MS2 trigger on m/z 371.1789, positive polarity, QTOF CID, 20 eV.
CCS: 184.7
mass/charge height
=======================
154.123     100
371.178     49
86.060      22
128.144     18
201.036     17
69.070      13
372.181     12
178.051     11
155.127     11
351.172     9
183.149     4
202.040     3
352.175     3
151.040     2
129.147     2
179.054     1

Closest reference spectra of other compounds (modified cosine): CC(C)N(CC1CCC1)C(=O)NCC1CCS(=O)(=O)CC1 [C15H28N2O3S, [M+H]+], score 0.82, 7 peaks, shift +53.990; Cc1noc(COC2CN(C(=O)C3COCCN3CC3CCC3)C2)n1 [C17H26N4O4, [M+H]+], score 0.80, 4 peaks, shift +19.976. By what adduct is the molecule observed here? [M+H]+. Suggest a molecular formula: C18H24F2N2O4. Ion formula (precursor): C18H25F2N2O4+. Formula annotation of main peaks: 351.172 C18H24FN2O4+; 201.036 C9H7F2O3+; 183.149 C10H19N2O+; 154.123 C9H16NO+; 128.144 C8H18N+; 86.060 C4H8NO+; 69.070 C5H9+. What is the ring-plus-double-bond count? 7. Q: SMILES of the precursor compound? CC(C)N(CC1CCC1)C(=O)NCc1cc2c(cc1OC(F)F)OCO2.
